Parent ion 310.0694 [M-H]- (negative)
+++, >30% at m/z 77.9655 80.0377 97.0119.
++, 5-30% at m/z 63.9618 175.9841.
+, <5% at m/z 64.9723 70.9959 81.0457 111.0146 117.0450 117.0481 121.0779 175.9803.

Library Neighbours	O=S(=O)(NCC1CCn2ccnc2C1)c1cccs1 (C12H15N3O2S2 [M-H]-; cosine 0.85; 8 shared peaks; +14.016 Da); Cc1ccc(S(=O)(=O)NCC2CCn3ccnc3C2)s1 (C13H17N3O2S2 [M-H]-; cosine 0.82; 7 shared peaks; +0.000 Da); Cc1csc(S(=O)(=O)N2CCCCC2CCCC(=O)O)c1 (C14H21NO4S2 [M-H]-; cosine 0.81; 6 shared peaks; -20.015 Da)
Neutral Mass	311.0762
Formula	C13H17N3O2S2
Groups	sulfonamide, thiophene, imidazole
Smiles	Cc1ccc(S(=O)(=O)NCC2CCc3nccn3C2)s1
Instrument	Bruker timsTOF Pro 2
Collision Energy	60 eV
Ccs	173.7
